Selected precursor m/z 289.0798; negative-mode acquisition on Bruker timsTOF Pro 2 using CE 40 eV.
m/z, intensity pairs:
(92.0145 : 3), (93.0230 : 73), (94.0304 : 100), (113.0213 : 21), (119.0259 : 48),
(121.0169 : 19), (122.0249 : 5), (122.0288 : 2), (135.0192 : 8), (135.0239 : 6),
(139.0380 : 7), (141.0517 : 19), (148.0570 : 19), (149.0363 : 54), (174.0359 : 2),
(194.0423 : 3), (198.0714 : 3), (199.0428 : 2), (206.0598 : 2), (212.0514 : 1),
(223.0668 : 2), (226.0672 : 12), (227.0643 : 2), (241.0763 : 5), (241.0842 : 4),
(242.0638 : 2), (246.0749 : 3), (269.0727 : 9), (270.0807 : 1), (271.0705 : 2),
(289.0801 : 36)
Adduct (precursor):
[M-H]-
Exact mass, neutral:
290.0867
What's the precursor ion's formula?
C15H11F2N2O2-
Can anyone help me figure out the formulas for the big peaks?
149.0363 C7H5N2O2-, 141.0517 C8H7F2-, 113.0213 C6H3F2-
Which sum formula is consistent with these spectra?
C15H12F2N2O2
Sum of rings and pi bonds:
10
Q: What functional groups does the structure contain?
amide, benzene ring, pyridine, aryl fluoride
Proposed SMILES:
O=C(c1ccc(O)nc1)N1CCc2c(F)ccc(F)c2C1
